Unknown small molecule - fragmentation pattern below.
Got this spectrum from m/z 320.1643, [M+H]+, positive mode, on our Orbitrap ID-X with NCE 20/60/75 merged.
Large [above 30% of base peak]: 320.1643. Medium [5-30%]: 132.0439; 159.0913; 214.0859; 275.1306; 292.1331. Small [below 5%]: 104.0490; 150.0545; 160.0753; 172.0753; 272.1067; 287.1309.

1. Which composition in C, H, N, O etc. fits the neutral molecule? C21H21NO2
2. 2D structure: Cc1cc(C)c(-c2c(O)c3cccc4c3n(c2=O)CCC4)c(C)c1
